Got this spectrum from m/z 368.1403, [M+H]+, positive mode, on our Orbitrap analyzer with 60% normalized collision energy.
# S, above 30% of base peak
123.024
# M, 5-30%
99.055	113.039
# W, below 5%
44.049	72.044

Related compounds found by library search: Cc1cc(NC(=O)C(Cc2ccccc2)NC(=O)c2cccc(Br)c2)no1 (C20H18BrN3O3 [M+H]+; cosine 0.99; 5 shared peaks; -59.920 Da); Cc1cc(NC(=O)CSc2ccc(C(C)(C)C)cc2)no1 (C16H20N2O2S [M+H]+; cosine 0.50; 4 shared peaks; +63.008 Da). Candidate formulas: C20H18FN3O3 (-0.5 ppm), C10H24F3N5O2S2 (+1.8 ppm), C14H24Cl2FN5O (-3.2 ppm); 45 CHNOPSFCl formulas within 5 ppm. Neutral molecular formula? C20H18FN3O3. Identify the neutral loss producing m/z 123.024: C13H15N3O2. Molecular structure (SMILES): Cc1cc(NC(=O)C(Cc2ccccc2)NC(=O)c2cccc(F)c2)no1.
